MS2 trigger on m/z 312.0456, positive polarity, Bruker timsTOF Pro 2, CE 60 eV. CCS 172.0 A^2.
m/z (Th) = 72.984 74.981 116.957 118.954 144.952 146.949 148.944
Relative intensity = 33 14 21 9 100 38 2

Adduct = [M+H]+
Formula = C14H14ClNO3S
Smiles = c1(OCCNC(=O)c2ccc(Cl)s2)ccc(OC)cc1
